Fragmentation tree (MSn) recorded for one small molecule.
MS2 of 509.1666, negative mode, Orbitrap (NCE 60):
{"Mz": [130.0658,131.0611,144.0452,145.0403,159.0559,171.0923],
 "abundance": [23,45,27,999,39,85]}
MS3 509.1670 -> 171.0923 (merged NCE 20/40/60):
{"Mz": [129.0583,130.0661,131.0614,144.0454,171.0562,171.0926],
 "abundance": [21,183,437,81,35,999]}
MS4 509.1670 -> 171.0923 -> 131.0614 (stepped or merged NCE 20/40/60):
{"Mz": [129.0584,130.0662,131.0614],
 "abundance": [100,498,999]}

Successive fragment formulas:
C25H25N4O8- -(C14H14N2O8)-> C11H11N2- -(C3H4)-> C8H7N2-
{"adduct": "[M+HCOO]-", "formula": "C24H24N4O6", "class": "Carboxylic acids and derivatives / Amino acids, peptides, and analogues", "smiles": "COC(=O)C(CC1(O)c2ccccc2N2C(=O)C(C)(C)N(O)C21)n1cnc2ccccc2c1=O", "name": "Tryptoquivaline R"}
